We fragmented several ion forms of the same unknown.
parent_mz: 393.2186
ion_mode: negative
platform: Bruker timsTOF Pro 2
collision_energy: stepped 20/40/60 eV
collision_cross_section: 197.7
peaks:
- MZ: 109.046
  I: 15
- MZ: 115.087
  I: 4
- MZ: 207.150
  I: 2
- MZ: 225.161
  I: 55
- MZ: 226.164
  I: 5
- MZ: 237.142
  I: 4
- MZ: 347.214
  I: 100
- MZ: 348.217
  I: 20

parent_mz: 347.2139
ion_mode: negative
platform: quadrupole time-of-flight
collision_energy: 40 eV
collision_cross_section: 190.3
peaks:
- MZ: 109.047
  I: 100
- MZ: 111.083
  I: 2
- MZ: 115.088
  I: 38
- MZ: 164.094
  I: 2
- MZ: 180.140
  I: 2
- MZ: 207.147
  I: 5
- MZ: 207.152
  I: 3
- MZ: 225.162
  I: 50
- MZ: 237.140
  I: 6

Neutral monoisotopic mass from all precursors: 348.2204 from 393.2186 as [M+HCOO]-; 348.2212 from 347.2139 as [M-H]-.
Formula: C20H29FN2O2
Fragments: from the [M-H]- precursor, 237.140 C16H17N2-; 225.162 C12H21N2O2-; 115.088 C5H11N2O-; 109.047 C7H6F-
Smiles: CC(C)C(NC(=O)C1CCCCC1)C(=O)NCCc1cccc(F)c1
